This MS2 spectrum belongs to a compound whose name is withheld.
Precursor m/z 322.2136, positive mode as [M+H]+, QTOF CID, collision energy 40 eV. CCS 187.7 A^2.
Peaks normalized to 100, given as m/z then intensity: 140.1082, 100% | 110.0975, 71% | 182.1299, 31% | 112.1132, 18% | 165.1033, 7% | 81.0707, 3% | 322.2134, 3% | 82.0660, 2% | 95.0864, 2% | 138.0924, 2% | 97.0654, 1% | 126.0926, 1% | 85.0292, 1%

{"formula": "C17H27N3O3", "smiles": "C1CCC(CCc2nc(C3CN4CCCCC4CO3)no2)OC1"}
